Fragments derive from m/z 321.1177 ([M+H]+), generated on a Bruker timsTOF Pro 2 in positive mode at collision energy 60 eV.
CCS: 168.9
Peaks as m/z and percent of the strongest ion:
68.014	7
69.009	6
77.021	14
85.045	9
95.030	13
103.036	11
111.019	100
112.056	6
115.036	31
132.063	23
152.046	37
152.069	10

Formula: C12H15F3N4O3
Name: 4-hydroxy-N-(6-methoxypyrimidin-4-yl)-4-(trifluoromethyl)piperidine-1-carboxamide
Smiles: COc1cc(NC(=O)N2CCC(O)(C(F)(F)F)CC2)ncn1
